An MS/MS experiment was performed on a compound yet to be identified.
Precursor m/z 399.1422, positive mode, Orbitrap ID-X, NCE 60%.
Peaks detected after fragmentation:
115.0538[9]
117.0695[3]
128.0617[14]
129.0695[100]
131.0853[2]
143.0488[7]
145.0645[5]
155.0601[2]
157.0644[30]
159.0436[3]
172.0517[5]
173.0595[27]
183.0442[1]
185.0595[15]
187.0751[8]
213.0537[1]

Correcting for [M+H]+, the parent compound comes out at 399.1422 - 1.0073 = 398.1349 Da.
Mass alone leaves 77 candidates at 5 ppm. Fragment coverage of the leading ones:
C18H24ClFN4OS +1.5 ppm, 100%
C16H23N4O6P -1.5 ppm, 100%
C17H24FN4O2PS +1.9 ppm, 100%
C17H23ClN4O5 -1.9 ppm, 100%
C22H22O7 -4.1 ppm, 99%
Result: C22H22O7 (-4.1 ppm, RDBE 12). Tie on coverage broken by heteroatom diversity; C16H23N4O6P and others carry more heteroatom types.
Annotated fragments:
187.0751 C12H11O2+, loss of C10H12O5
185.0595 C12H9O2+, loss of C10H14O5
173.0595 C11H9O2+, loss of C11H14O5
157.0644 C11H9O+, loss of C11H14O6
145.0645 C10H9O+, loss of C12H14O6
143.0488 C10H7O+, loss of C12H16O6
129.0695 C10H9+, loss of C12H14O7
128.0617 C10H8+, loss of C12H15O7
115.0538 C9H7+, loss of C13H16O7
Identify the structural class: Lignan lactones
Taxa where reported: Anthriscus sylvestris, Podophyllum peltatum, Sinopodophyllum hexandrum, Hernandia ovigera and others
Assigned: Deoxypodophyllotoxin / C22H22O7 / COc1cc(C2c3cc4c(cc3CC3COC(=O)C32)OCO4)cc(OC)c1OC
